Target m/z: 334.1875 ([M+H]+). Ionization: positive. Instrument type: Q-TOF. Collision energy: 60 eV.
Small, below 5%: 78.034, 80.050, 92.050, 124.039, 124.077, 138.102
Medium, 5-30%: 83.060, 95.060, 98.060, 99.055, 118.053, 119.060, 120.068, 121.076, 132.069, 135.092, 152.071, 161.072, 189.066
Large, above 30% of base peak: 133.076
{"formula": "C16H23N5O3", "fragments": "161.072 C9H9N2O+; 133.076 C8H9N2+; 99.055 C4H7N2O+", "groups": "amide; lactam; piperazine; imidazole", "smiles": "CCN1C(=O)CCC(C(=O)N2CCNC(=O)C2)C1c1nccn1C"}
